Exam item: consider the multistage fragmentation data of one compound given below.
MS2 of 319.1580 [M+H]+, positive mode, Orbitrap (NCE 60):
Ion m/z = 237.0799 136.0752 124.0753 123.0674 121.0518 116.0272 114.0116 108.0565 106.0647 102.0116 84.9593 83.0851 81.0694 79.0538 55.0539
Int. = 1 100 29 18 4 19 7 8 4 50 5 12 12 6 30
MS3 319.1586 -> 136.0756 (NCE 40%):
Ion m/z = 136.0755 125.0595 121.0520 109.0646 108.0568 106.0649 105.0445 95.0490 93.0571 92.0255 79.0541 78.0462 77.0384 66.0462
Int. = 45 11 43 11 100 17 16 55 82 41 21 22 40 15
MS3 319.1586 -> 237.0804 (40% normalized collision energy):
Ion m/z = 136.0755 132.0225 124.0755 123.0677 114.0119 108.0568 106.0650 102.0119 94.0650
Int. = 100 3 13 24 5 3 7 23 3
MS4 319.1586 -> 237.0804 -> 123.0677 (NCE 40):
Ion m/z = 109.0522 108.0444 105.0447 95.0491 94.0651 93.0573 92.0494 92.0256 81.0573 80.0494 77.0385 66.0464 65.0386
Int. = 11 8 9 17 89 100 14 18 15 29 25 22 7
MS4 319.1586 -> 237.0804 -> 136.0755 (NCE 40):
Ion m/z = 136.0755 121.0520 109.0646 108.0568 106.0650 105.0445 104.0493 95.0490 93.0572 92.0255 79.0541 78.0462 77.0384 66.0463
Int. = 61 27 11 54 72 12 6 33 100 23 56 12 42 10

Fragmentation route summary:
C16H23N4OS+ -(C8H13N3S)-> C8H10NO+
C16H23N4OS+ -(C6H10)-> C10H13N4OS+ -(C3H4N3S)-> C7H9NO+
C16H23N4OS+ -(C6H10)-> C10H13N4OS+ -(C2H3N3S)-> C8H10NO+
Q: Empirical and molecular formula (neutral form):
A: C16H22N4OS
Q: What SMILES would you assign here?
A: COc1cccc(NCc2n[nH]c(=S)n2C2CCCCC2)c1
